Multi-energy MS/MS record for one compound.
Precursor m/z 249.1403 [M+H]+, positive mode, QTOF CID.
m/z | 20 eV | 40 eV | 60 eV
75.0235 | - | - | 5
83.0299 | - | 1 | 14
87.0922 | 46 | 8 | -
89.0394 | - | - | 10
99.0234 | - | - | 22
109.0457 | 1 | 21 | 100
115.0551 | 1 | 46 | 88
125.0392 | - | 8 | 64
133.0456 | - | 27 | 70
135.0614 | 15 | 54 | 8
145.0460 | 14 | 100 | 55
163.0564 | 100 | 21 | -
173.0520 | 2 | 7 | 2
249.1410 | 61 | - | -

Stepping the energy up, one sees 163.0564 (C10H8FO+) lose its lead to 109.0457 (C7H6F+).
- What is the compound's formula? C14H17FN2O
- Propose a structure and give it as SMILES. NC1CCN(C(=O)C2CC2c2cccc(F)c2)C1
